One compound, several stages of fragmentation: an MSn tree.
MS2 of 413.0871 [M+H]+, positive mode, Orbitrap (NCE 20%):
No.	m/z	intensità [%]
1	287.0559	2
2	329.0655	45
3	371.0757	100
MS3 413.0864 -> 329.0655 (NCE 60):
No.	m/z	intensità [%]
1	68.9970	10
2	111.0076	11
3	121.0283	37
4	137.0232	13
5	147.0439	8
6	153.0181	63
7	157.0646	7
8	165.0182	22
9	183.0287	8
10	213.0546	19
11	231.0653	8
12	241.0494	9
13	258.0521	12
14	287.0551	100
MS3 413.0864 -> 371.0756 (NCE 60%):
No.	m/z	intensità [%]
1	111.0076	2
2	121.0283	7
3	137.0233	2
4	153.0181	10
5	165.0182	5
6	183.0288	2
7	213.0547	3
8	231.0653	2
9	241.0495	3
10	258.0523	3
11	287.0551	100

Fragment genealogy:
C21H17O9+ -(C4H4O2)-> C17H13O7+
C21H17O9+ -(C2H2O)-> C19H15O8+
Q: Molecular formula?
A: C21H16O9
Q: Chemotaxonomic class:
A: Flavonoids
Q: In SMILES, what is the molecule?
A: c1cc(OC(C)=O)ccc1-c1oc2cc(OC(C)=O)cc(O)c2c(=O)c1OC(C)=O
Q: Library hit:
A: 3,7,4'-Tri-O-Acetyl Kaempferol
Q: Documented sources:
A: Tetrapanax papyrifer
